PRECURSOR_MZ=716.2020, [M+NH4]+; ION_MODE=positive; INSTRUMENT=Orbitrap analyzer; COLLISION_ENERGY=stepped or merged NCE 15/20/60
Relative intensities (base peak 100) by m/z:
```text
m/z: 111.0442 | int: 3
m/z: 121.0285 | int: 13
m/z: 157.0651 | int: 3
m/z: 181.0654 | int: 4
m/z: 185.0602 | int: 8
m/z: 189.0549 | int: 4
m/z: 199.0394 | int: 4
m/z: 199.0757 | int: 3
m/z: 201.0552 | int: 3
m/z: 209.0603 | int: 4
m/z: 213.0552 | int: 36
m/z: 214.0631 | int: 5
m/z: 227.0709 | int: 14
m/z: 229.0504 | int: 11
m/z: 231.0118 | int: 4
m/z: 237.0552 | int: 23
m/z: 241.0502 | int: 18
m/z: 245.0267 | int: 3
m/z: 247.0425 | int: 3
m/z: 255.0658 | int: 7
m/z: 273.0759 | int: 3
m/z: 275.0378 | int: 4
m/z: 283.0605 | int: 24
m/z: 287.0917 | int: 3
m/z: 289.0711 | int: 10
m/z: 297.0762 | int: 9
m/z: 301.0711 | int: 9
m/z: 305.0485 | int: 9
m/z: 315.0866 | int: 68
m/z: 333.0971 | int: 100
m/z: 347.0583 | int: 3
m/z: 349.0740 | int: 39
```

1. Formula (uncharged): C34H34O14S
2. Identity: (-)-BE-52440A
3. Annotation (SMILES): COC(=O)CC1CC2(SC34CC(CC(=O)OC)OC(C)C3(O)C(=O)c3c(O)cccc3C4=O)C(=O)c3cccc(O)c3C(=O)C2(O)C(C)O1
